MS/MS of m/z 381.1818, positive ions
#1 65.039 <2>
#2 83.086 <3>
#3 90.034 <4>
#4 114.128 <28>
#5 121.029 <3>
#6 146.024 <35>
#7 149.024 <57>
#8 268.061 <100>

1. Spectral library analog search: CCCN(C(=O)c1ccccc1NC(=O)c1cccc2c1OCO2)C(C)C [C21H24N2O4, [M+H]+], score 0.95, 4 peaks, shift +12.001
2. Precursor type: [M+H]+
3. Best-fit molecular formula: C22H24N2O4
4. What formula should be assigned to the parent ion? C22H25N2O4+
5. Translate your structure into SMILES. c1ccc2c(c1C(=O)Nc1ccccc1C(=O)N(C)C1CCCCC1)OCO2
6. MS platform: Bruker timsTOF Pro 2
7. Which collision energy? 20/40/60 eV combined
8. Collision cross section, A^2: 191.8
